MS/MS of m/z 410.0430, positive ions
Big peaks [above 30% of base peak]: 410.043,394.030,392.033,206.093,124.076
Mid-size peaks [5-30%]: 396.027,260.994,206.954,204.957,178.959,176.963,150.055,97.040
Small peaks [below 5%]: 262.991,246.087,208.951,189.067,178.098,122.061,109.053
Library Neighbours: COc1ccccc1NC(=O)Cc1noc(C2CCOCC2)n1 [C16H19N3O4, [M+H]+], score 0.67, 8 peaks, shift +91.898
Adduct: [M+H]+
Formula: C16H13Cl2N5O4
Smiles: COc1ccccc1NC(=O)Cc1noc(Cn2ncc(Cl)c(Cl)c2=O)n1
Instrument: Bruker timsTOF Pro 2
Collision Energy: 20 eV
Ccs: 184.6
